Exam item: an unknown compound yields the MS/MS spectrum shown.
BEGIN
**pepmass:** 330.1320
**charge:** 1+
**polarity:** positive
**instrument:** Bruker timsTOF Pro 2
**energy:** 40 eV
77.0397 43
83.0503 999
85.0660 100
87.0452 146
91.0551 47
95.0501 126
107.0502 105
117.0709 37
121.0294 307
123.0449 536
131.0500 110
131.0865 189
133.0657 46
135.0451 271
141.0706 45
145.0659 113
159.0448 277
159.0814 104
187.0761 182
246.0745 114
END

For [M+H]+ the neutral molecule weighs 330.1320 - 1.0073 = 329.1247.
Mass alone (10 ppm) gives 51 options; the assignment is C16H18F3NO3, error +2.6 ppm, RDBE 7.
Key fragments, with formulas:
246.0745 C11H11F3NO2+, loss of C5H8O
87.0452 C4H7O2+, loss of C12H12F3NO
85.0660 C5H9O+, loss of C11H10F3NO2
83.0503 C5H7O+, loss of C11H12F3NO2
Record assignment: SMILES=C1COC(COc2ccccc2C(=O)N2CC(C(F)(F)F)C2)C1; formula=C16H18F3NO3
